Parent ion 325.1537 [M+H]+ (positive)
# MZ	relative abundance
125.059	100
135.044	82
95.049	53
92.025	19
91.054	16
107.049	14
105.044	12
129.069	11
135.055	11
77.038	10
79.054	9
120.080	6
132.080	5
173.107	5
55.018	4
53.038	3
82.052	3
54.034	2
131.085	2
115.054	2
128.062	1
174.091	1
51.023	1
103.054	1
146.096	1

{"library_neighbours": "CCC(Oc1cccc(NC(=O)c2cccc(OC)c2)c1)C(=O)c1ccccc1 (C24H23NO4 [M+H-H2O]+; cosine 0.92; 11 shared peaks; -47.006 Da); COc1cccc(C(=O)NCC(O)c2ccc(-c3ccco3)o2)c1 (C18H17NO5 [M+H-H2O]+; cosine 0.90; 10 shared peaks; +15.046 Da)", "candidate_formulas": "C14H29ClN2S2 (+1.1 ppm), C19H20N2O3 (-3.0 ppm), C11H22ClFN6O2 (-3.9 ppm); 21 CHNOPSFCl formulas within 5 ppm", "formula": "C19H20N2O3", "fragments": "135.044 C8H7O2+; 107.049 C7H7O+; 95.049 C6H7O+; 92.025 C6H4O+; 91.054 C7H7+", "diagnostic_ions": "135.044 = methylenedioxybenzyl or methoxybenzoyl; 91.054 = benzyl/tropylium; 77.038 = phenyl", "rdbe": "11", "smiles": "COc1cccc(C(=O)NC2CCC(=O)NC2c2ccccc2)c1", "instrument": "Orbitrap ID-X", "collision_energy": "NCE 60"}
